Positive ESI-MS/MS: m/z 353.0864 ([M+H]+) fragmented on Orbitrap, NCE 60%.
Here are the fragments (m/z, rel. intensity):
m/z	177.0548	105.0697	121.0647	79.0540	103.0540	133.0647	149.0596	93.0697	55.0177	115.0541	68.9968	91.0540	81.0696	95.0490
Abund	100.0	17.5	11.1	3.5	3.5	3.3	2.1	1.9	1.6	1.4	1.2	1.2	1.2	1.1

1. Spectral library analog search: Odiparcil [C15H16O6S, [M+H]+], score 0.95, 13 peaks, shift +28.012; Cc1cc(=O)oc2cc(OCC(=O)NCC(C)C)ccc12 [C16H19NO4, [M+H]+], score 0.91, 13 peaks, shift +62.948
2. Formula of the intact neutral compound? C16H16O9
3. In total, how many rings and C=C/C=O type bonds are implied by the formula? 9
4. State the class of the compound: Phenylpropanoids and polyketides > Coumarins and derivatives > Coumarin glycosides
5. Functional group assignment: carboxylic acid, alcohol, glycoside, benzene ring
6. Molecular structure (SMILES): Cc1cc(=O)oc2cc(OC3OC(C(=O)O)C(O)C(O)C3O)ccc12
7. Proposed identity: 4-Methylumbelliferylglucuronide
